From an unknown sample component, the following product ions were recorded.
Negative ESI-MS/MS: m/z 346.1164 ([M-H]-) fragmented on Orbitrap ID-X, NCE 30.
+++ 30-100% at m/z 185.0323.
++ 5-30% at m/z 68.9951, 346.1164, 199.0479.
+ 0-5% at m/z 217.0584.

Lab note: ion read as [M-H]-, so M = 346.1164 + 1.0073 = 347.1237 Da.
34 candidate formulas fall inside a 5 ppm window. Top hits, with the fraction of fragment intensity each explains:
C16H21N5S2 -0.5 ppm, 81%
C16H13N9O -1.8 ppm, 81%
C11H13F4N9 +1.9 ppm, 96%
C18H16F3N3O -2.5 ppm, 100%
C18H16F3N3O was retained as the molecular formula: -2.5 ppm, RDBE 11, best fragment agreement.
Peak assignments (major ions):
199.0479 C9H6F3N2-, loss of C9H9NO
185.0323 C8H4F3N2-, loss of C10H11NO
68.9951 CF3-, loss of C17H15N3O
Note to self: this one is Cc1cc(C)cc(NC(=O)Cn2c(C(F)(F)F)nc3ccccc32)c1, C18H16F3N3O.
